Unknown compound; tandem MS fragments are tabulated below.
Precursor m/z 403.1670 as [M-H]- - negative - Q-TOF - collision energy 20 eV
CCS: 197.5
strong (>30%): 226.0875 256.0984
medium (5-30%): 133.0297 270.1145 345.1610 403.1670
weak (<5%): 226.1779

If [M-H]- is correct, the neutral compound is 403.1670 + 1.0073 = 404.1743 Da.
10 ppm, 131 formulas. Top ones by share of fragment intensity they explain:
C17H24N8O2S 0.0 ppm, 94%
C11H23F3N8O5 -0.2 ppm, 90%
C21H25FN2O5 -1.2 ppm, 94%
C24H24N2O4 +1.7 ppm, 99%
In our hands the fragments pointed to C24H24N2O4: +1.7 ppm, RDBE 14.
Observed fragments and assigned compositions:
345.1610 C22H21N2O2-, loss of C2H2O2
270.1145 C16H16NO3-, loss of C8H7NO
256.0984 C15H14NO3-, loss of C9H9NO
226.0875 C14H12NO2-, loss of C10H11NO2
133.0297 C8H5O2-, loss of C16H18N2O2
Matched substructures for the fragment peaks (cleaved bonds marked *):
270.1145 *c1ccccc1OCC(=O)Nc1cc(C)ccc1OC
226.0875 *Oc1ccccc1C(=O)NCc1ccccc1
Candidate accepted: COc1ccc(C)cc1NC(=O)COc1ccccc1C(=O)NCc1ccccc1, C24H24N2O4.
